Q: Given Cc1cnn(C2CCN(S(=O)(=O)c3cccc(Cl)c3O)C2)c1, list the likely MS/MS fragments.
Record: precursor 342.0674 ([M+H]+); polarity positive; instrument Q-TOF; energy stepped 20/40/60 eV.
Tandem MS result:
(342.0686,1.00) (C14H17ClN3O3S+)
(152.1187,0.92) (C8H14N3+)
(70.0658,0.28) (C4H8N+)
(99.0002,0.18) (C5H4Cl+)
(142.9898,0.13)
(83.0612,0.10) (C4H7N2+)
(68.0503,0.06) (C4H6N+)
(214.0654,0.05) (C8H12N3O2S+)
(190.9572,0.04) (C6H4ClO3S+)
(114.9953,0.03)
(72.9848,0.03)
(260.0154,0.02) (C10H11ClNO3S+)
